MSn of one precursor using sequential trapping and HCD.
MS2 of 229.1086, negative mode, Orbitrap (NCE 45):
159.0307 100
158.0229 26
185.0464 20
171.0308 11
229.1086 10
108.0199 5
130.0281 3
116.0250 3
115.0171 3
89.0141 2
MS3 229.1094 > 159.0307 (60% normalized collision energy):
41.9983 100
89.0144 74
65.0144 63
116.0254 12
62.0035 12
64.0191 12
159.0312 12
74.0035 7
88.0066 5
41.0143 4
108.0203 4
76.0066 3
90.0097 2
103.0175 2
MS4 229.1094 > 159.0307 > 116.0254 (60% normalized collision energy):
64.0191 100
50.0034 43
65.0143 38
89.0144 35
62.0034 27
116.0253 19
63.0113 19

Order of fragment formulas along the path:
C12H13N4O- -(C5H10)-> C7H3N4O- -(CHNO)-> C6H2N3-
Q: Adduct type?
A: [M-H]-
Q: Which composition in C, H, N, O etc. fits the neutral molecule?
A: C12H14N4O
Q: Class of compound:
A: Organoheterocyclic compounds / Imidazopyrazines
Q: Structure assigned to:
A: Tirasemtiv
Q: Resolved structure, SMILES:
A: C#Cc1cnc2[nH]c(=O)n(C(CC)CC)c2n1
